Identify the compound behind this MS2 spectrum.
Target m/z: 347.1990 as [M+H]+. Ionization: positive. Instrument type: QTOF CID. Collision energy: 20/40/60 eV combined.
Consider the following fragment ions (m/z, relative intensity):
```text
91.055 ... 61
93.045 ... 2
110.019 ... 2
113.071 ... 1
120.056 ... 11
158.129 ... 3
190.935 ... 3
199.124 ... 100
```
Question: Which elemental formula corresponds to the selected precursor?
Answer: C20H23N6+
Question: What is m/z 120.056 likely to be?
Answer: C6H6N3+
Question: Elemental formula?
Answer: C20H22N6
Question: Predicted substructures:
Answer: secondary amine; benzene ring; pyridine; pyrazole
Question: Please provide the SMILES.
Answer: c1ccccc1Cn1nc(C)c(CNCc2nnc3ccccn23)c1C
